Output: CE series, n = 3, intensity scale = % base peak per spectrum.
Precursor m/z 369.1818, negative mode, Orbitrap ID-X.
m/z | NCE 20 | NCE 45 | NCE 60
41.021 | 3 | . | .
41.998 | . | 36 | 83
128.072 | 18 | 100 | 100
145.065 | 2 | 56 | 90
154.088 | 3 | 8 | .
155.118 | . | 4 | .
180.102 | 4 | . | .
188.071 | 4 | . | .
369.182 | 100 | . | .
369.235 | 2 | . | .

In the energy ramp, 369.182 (C21H25N2O4-) starts as the base peak and 128.072 (C6H10NO2-) ends as it.
1. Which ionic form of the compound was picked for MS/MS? [M-H]-
2. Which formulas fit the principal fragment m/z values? 145.065 C10H9O-; 128.072 C6H10NO2-; 41.998 CNO-
3. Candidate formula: C21H26N2O4
4. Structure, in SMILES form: Cc1cc2occ(C(=O)NC3CC(N(CC(=O)O)CC4CC4)C3)c2cc1C
